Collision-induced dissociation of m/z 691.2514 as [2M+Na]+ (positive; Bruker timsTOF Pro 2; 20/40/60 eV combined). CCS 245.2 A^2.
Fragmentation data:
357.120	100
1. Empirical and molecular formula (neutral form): C15H18F4N2O2
